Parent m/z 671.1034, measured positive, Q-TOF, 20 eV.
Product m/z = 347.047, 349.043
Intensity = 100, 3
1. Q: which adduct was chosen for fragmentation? [2M+Na]+
2. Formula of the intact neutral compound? C14H13FN2O4S
3. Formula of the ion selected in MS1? C28H26F2N4NaO8S2+
4. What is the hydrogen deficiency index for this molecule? 9
